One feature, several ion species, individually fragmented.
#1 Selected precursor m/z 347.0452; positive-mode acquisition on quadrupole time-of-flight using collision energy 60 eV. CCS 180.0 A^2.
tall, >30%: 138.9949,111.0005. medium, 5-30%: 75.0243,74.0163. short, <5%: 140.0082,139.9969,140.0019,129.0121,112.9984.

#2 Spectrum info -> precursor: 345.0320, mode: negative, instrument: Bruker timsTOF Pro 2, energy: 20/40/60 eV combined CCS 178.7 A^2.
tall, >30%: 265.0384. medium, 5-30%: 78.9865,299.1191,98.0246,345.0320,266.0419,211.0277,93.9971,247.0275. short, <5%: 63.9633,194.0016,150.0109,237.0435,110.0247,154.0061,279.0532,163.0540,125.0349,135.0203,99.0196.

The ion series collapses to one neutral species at 346.0379 from 347.0452 as [M+H]+; 346.0393 from 345.0320 as [M-H]-.
Which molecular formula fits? C13H15ClN2O5S
MS2 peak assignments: from the [M-H]- precursor, 265.0384 C12H10ClN2O3-; 247.0275 C12H8ClN2O2-; 211.0277 C9H8ClN2O2-; 98.0246 C4H4NO2-; 78.9865 CH3O2S-
Deduced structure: O=S1(=O)CC(O)C(NC(=O)CNC(=O)c2ccccc2Cl)C1
